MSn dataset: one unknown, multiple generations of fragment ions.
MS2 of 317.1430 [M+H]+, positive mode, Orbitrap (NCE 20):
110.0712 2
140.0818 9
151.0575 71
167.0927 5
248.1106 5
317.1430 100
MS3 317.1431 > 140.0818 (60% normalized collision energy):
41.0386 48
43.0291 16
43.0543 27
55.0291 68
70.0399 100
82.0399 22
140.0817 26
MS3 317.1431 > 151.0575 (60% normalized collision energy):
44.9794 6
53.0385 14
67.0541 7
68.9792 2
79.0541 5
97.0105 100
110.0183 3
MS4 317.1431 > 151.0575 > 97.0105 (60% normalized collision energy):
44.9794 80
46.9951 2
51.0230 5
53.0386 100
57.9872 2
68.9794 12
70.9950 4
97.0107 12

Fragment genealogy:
C16H21N4OS+ -(C7H10N4O)-> C9H11S+ -(C4H6)-> C5H5S+
FORMULA	C16H20N4OS
SMILES	O=C(N1CC(Cn2cncn2)C1)C1(c2cccs2)CCCC1
